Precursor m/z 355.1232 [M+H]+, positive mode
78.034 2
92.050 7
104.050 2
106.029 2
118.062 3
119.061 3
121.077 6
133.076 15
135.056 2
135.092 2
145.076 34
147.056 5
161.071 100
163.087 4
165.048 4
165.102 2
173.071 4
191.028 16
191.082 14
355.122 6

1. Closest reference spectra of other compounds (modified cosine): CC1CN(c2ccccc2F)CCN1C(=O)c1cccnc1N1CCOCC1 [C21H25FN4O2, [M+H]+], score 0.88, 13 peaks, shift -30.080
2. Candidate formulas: C15H25ClFO4P (-1.1 ppm), C18H18N4O2S (+2.5 ppm), C11H21ClFN6O2P (+6.5 ppm); 95 CHNOPSFCl formulas within 10 ppm
3. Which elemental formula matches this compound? C18H18N4O2S
4. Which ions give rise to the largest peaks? 191.082 C10H11N2O2+, 191.028 C9H7N2OS+, 161.071 C9H9N2O+, 145.076 C9H9N2+, 133.076 C8H9N2+
5. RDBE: 12
6. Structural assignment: Cc1nc2ccc(NC(=O)c3cccnc3N3CCOCC3)cc2s1
7. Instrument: Bruker timsTOF Pro 2
8. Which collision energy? 40 eV
9. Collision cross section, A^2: 188.8
